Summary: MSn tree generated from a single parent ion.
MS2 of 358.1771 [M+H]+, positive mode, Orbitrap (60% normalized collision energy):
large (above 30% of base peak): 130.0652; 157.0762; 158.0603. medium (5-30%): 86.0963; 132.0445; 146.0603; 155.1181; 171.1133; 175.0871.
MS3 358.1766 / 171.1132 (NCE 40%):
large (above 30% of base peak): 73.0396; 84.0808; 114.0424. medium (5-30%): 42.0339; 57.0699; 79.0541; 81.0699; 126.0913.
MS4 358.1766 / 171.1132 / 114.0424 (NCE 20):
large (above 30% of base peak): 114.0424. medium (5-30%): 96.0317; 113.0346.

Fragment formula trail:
C19H24N3O4+, minus C11H9NO2 gives C8H15N2O2+, minus C4H9 gives C4H6N2O2+
- Write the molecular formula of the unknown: C19H23N3O4
- Which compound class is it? Indoles and derivatives / Pyrroloindoles
- In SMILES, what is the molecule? OC12CC3C(=O)NC(CC(C)C)C(=O)N3C1N(C(C)=O)c1ccccc12
- Structure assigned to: Protubonine A
